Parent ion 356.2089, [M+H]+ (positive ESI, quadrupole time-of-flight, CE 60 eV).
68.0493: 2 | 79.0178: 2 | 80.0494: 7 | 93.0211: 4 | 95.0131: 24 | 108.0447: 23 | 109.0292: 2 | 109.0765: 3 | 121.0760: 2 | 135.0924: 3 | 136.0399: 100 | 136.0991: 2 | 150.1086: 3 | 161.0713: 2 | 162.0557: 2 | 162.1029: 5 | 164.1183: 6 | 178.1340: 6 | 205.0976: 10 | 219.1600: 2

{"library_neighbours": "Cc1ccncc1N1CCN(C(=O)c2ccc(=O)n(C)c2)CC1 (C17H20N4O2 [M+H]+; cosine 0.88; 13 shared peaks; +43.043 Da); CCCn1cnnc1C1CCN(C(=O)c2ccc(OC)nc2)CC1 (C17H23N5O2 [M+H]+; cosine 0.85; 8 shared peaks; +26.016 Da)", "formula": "C19H25N5O2", "groups": "amide, methoxy, pyridine, piperazine, pyrimidine", "smiles": "COc1ccc(C(=O)N2CCN(c3cc(C)nc(C(C)C)n3)CC2)cn1"}
